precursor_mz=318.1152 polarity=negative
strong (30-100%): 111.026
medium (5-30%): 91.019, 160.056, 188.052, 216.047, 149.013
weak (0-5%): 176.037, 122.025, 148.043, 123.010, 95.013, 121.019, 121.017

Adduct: [M-H]-
Candidate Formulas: C17H18FNO4 (+1.5 ppm), C15H20F3NOS (+2.2 ppm), C13H17N7OS (+3.0 ppm), C15H23F2NS2 (-4.8 ppm); 46 CHNOPSFCl formulas within 10 ppm
Formula: C17H18FNO4
Groups: amide; methoxy; benzene ring; aryl fluoride
Smiles: COc1ccc(NC(=O)C(C)Oc2ccc(F)cc2)cc1OC
Instrument: Bruker timsTOF Pro 2
Collision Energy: 60 eV
Ccs: 179.7
